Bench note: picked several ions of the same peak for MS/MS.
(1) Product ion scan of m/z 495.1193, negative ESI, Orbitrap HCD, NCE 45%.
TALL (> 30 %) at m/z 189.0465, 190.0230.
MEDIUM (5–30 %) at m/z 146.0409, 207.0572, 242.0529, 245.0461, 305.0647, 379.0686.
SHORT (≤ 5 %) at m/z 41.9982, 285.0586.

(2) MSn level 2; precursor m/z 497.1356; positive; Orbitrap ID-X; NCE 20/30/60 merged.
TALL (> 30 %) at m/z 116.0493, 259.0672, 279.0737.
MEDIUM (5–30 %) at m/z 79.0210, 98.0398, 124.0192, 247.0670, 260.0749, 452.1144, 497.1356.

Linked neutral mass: 496.1266 from 495.1193 as [M-H]-; 496.1283 from 497.1356 as [M+H]+
1. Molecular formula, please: C24H16F4N6O2
2. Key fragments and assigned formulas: from the [M+H]+ precursor, 452.1144 C23H14F4N5O+; 116.0493 C8H6N+
3. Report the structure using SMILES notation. c1(NC(=O)c2cc(C(N)=O)nc3cc(F)ccc23)c(C(F)(F)F)nn(Cc2ccc(C#N)cc2)c1C
